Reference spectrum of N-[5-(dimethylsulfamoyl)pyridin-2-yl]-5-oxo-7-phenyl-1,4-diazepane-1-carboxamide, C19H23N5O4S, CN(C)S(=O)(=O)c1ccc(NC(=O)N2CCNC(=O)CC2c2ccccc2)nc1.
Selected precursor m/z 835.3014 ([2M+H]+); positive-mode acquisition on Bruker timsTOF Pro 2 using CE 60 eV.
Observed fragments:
131.051 | 4
174.092 | 100
175.085 | 6
175.102 | 3
191.119 | 94
314.092 | 39
